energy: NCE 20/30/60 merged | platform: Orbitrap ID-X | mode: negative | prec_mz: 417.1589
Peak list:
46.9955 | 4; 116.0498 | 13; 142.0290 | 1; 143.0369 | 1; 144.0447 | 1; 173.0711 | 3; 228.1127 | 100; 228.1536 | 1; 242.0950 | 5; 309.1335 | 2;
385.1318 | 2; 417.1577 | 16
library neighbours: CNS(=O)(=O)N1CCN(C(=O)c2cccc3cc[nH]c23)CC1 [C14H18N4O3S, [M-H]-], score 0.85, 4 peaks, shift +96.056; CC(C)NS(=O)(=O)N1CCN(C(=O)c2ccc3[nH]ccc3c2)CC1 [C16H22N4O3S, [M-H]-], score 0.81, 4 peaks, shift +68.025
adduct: [M-H]-
neutral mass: 418.1675
candidate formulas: C15H26F4N4O3S (0.0 ppm), C21H27FN4S2 (+0.1 ppm), C17H30ClF3N2O2S (-1.6 ppm), C20H26N4O4S (-3.1 ppm), C16H36ClN2O2PS2 (+4.2 ppm); 76 CHNOPSFCl formulas within 5 ppm
formula: C20H26N4O4S
fragments: 228.1127 C13H14N3O-, 116.0498 C8H6N-, 46.9955 CH3S-
smiles: COC(=O)C(CCSC)NC(=O)N1CCN(C(=O)c2c[nH]c3ccccc23)CC1
